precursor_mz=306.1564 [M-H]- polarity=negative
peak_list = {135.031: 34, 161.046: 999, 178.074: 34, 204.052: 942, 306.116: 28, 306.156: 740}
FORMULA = C14H21N5O3
FRAGMENTS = 204.052 C8H6N5O2-, 178.074 C7H8N5O-, 161.046 C7H5N4O-, 135.031 C5H3N4O-
SMILES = c1cn2c(C(C)NC(=O)OC(C)CC(C)C)nnc2c(=O)[nH]1
INSTRUMENT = Orbitrap ID-X
COLLISION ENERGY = 20% (normalized)
